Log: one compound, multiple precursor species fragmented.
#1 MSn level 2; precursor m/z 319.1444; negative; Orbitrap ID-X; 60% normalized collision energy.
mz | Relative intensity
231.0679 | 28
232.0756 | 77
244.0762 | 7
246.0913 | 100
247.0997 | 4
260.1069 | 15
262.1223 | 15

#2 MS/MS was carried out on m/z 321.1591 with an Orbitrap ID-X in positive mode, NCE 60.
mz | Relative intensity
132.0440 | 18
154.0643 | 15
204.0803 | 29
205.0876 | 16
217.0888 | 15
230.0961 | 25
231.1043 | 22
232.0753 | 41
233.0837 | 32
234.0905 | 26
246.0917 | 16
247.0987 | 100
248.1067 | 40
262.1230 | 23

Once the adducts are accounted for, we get 320.1517 from 319.1444 as [M-H]-; 320.1518 from 321.1591 as [M+H]+.
- So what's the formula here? C20H20N2O2
- Note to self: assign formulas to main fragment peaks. from the [M+H]+ precursor, 248.1067 C17H14NO+, 247.0987 C17H13NO+, 233.0837 C16H11NO+, 232.0753 C16H10NO+, 204.0803 C15H10N+
- Give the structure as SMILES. COc1cccc(-c2[nH]c3ccccc3c2C2CCC(=O)N2C)c1
